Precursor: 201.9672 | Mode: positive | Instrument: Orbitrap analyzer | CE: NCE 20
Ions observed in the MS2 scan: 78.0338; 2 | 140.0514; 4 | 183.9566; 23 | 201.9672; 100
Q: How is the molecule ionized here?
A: [M+H]+
Q: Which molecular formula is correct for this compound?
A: C5H5BBrNO2
Q: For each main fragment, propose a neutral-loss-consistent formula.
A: 183.9566 C5H4BBrNO+
Q: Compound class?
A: Pyridines and derivatives / Halopyridines
Q: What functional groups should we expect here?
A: pyridine; aryl bromide
Q: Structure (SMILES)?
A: OB(O)c1ccc(Br)nc1
